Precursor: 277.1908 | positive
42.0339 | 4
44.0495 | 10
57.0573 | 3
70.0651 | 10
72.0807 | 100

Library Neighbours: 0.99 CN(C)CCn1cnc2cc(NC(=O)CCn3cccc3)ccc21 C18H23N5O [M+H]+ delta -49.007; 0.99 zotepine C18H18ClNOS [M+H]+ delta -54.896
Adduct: [M+H]+
Formula: C16H24N2O2
Fragments: 72.0807 C4H10N+; 70.0651 C4H8N+; 57.0573 C3H7N+; 44.0495 C2H6N+; 42.0339 C2H4N+
Smiles: CN(C)CCOc1cccc(NC(=O)C2CCCC2)c1
Instrument: Orbitrap ID-X
Collision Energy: NCE 60%
